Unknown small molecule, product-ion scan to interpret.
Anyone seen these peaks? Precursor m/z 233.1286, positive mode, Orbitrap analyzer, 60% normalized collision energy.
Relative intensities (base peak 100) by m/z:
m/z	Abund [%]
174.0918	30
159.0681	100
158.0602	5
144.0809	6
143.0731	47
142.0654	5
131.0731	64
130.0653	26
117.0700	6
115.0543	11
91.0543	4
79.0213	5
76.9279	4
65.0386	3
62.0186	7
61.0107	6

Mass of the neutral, [M+H]+ basis: 233.1286 - 1.0073 = 232.1213 Da
Considering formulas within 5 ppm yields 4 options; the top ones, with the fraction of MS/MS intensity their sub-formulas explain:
C13H16N2O2 +0.6 ppm, 93%
C6H16N8S -2.3 ppm, 5%
C10H17FN2O3 -4.3 ppm, 1%
C8H17ClN6 +4.3 ppm, 10%
A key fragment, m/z 131.0731, matches C9H9N+ derived from C13H16N2O2 and has no counterpart in C8H17ClN6.
The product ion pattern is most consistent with C13H16N2O2 (mass error +0.6 ppm, RDBE 7).
Given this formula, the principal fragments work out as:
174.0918 C11H12NO+, loss of C2H5NO
159.0681 C10H9NO+, loss of C3H8NO
143.0731 C10H9N+, loss of C3H8NO2
131.0731 C9H9N+, loss of C4H8NO2
130.0653 C9H8N+, loss of C4H9NO2; indolylmethyl (quinolinium)
These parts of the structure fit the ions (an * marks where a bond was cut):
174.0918 *CCc1c[nH]c2ccc(OC)cc12
159.0681 *Cc1c[nH]c2ccc(OC)cc12
143.0731 *CCc1c[nH]c2ccc(*)cc12
131.0731 *Cc1c[nH]c2ccc(*)cc12
What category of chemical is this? Indoles and derivatives / Indoles
On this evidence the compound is Melatonin (C13H16N2O2), SMILES COc1ccc2[nH]cc(CCNC(C)=O)c2c1.
